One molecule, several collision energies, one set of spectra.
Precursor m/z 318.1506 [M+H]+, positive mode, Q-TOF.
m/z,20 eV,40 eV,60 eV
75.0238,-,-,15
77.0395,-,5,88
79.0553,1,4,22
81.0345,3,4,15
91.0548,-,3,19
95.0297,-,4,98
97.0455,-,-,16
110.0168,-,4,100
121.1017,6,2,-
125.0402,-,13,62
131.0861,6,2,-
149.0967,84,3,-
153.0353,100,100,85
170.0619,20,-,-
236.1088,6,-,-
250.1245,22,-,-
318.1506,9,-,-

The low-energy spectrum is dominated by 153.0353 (C8H6FO2+), the high-energy spectrum by 110.0168 (C6H3FO+).
Question: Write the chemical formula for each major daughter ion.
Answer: 250.1245 C14H17FNO2+; 170.0619 C8H9FNO2+; 153.0353 C8H6FO2+; 125.0402 C7H6FO+; 110.0168 C6H3FO+; 97.0455 C6H6F+; 95.0297 C6H4F+; 91.0548 C7H7+
Question: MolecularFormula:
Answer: C18H20FNO3
Question: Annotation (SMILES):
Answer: c1ccc(C(=O)N2CCCCCC2c2ccco2)c(F)c1OC
